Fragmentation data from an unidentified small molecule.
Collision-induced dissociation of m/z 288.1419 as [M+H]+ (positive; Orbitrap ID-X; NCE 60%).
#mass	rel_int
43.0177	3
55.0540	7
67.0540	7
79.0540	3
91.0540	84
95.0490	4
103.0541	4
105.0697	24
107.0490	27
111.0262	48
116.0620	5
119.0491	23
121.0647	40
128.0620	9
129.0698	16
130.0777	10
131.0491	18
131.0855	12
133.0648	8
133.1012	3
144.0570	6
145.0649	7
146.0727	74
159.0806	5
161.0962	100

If [M+H]+ is correct, the neutral compound is 288.1419 - 1.0073 = 287.1346 Da.
5 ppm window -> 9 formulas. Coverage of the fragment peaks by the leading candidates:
C17H21NOS +0.8 ppm, 100%
C9H17N7O4 +1.5 ppm, 44%
C7H19F2N7OS +2.2 ppm, 66%
C14H22FNO2S -3.2 ppm, 89%
C14H19F2NO3 +4.6 ppm, 80%
Formula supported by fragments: C17H21NOS, +0.8 ppm, RDBE 8.
Product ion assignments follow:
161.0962 C11H13O+, loss of C6H9NS
146.0727 C10H10O+, loss of C7H12NS
131.0491 C9H7O+, loss of C8H15NS
121.0647 C8H9O+, loss of C9H13NS
119.0491 C8H7O+, loss of C9H15NS
111.0262 C6H7S+, loss of C11H15NO
107.0490 C7H7O+, loss of C10H15NS
105.0697 C8H9+, loss of C9H13NOS
91.0540 C7H7+, loss of C10H15NOS; benzyl/tropylium
Q: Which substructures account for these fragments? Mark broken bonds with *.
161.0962 *C1CCc2c(cccc2OC)C1
146.0727 *Oc1cccc2c1CCC(*)C2
111.0262 *CCc1cccs1
107.0490 *c1cccc(OC)c1*
Result: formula C17H21NOS, SMILES COc1cccc2c1CCC(NCCc1cccs1)C2
